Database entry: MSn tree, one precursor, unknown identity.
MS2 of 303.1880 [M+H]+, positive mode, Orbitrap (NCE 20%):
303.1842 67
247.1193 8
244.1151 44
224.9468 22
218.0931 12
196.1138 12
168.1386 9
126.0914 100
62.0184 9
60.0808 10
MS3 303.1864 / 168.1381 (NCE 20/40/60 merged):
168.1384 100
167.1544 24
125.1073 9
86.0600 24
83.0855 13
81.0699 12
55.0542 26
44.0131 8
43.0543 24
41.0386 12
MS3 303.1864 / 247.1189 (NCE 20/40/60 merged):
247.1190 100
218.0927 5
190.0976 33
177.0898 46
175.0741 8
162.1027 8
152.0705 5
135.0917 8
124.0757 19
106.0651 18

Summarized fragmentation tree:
C15H25F2N2O2+, minus C5H7F2NO gives C10H18NO+
Question: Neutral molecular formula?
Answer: C15H24F2N2O2
Question: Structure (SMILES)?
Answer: CC(C)NC(=O)C1CCCC(NC(=O)C2C(C)C2(F)F)C1
